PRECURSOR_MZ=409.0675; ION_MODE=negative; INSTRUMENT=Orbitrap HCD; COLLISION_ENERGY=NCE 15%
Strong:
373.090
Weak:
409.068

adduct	[M+Cl]-
formula	C18H13F3N4O2
smiles	c1cc(Nc2cc(-c3cccc(C(N)=O)c3)ncn2)ccc1OC(F)(F)F
name	GNF-2
